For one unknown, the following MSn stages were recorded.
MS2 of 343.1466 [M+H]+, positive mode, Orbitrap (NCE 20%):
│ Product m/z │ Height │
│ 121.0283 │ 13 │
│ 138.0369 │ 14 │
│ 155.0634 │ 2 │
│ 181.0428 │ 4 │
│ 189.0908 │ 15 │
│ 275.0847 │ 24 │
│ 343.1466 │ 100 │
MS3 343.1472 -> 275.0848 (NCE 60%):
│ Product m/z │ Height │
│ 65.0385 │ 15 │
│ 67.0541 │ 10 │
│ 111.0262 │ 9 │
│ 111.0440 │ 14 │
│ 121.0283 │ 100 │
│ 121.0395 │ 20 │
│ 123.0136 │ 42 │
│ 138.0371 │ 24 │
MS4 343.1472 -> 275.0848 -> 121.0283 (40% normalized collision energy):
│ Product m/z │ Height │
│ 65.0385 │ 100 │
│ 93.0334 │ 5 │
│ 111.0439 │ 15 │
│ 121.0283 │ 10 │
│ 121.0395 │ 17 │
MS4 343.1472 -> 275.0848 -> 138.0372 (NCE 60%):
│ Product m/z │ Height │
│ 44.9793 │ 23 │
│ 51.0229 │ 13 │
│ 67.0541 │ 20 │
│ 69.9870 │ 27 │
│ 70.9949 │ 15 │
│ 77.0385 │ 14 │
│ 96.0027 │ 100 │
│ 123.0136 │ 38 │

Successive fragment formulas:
C19H23N2O2S+ -(C5H8)-> C14H15N2O2S+ -(C7H10N2S)-> C7H5O2+
C19H23N2O2S+ -(C5H8)-> C14H15N2O2S+ -(C7H7NO2)-> C7H8NS+
1. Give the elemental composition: C19H22N2O2S
2. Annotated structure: CCc1ccc(C=NNC(=O)c2ccc(OC3CCCC3)cc2)s1
3. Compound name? 4-(cyclopentyloxy)-N'-[(5-ethyl-2-thienyl)methylene]benzohydrazide
